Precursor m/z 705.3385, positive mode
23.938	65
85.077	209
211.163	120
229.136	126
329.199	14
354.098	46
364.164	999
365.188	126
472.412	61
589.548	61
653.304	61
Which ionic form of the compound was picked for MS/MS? [2M+Na]+
Which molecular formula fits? C19H23N3O3
Peak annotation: 364.164 C19H23N3NaO3+, 229.136 C14H17N2O+, 85.077 C4H9N2+
Structure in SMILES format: O=C(NC1CCCNC1=O)C1CC(=O)N(c2ccc3c(c2)CCC3)C1
What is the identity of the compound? 1-(2,3-dihydro-1H-inden-5-yl)-5-oxo-N-(2-oxopiperidin-3-yl)pyrrolidine-3-carboxamide
Instrument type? Bruker timsTOF Pro 2
Collision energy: 60 eV
CCS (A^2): 256.2
